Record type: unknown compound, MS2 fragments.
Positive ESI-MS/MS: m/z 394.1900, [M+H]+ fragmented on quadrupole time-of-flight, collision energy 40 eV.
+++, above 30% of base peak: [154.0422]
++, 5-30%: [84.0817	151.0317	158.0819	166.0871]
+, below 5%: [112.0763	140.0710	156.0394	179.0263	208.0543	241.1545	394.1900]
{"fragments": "154.0422 C8H9ClN+, 151.0317 C9H8Cl+, 84.0817 C5H10N+", "formula": "C20H28ClN3O3", "smiles": "CN1C(=O)CC(C(=O)N2CCC(OCCCN)CC2)C1c1cccc(Cl)c1"}
